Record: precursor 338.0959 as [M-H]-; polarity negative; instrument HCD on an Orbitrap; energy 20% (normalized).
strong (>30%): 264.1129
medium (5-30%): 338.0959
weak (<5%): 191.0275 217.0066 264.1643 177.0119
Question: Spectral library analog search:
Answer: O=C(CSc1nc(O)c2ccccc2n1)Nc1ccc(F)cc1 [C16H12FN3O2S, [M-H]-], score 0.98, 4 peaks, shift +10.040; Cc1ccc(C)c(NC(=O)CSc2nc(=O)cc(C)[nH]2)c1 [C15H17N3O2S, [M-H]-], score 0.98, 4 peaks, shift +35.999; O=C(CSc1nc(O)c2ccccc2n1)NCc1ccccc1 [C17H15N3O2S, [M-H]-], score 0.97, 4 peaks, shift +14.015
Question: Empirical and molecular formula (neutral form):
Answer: C18H17N3O2S
Question: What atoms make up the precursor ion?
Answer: C18H16N3O2S-
Question: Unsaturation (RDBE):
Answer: 12
Question: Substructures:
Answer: amide, thioether, benzene ring, pyrimidine
Question: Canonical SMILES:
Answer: Cc1cccc(C)c1NC(=O)CSc1nc(=O)c2ccccc2[nH]1
